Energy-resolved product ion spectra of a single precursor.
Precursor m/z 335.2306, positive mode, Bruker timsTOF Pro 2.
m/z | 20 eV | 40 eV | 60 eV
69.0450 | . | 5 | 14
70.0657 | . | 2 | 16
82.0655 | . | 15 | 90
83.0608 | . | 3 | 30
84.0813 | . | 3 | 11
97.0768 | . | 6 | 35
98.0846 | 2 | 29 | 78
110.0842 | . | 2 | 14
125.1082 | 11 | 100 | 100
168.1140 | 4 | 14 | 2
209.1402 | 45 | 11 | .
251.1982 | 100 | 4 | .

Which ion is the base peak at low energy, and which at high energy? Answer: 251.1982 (C12H23N6+) and 125.1082 (C7H13N2+), respectively.
{"adduct": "[M+H]+", "fragments": "251.1982 C12H23N6+; 209.1402 C10H17N4O+; 168.1140 C8H14N3O+; 125.1082 C7H13N2+; 110.0842 C6H10N2+; 98.0846 C5H10N2+; 97.0768 C5H9N2+; 84.0813 C5H10N+", "formula": "C15H26N8O", "smiles": "CCCCn1nnnc1CN1CCN(C(C)c2nc(C)no2)CC1"}
